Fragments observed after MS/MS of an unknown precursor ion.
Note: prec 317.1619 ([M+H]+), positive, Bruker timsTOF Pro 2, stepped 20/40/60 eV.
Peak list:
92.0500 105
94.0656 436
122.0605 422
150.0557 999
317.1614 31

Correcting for [M+H]+, the parent compound comes out at 317.1619 - 1.0073 = 316.1546 Da.
Formula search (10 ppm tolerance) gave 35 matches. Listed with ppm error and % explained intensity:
C13H21FN4O4 -0.2 ppm, 100%
C9H20N10OS +1.3 ppm, 100%
C14H25N2O4P -1.8 ppm, 100%
C16H20N4O3 +3.4 ppm, 100%
C11H21ClN8O +6.1 ppm, 100%
Candidate C16H20N4O3 preferred (+3.4 ppm, RDBE 9); candidates such as C13H21FN4O4 achieve the same coverage only with more heteroatom kinds.
Observed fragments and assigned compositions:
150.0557 C8H8NO2+, loss of C8H13N3O
122.0605 C7H8NO+, loss of C9H13N3O2
94.0656 C6H8N+, loss of C10H13N3O3
92.0500 C6H6N+, loss of C10H15N3O3
Cleavage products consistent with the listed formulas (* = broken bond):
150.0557 *C(=O)Cn1ccc(C)cc1=O
122.0605 *Cn1ccc(C)cc1=O
Result: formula C16H20N4O3, SMILES Cc1ccn(CC(=O)NC2CCOC2c2ccnn2C)c(=O)c1
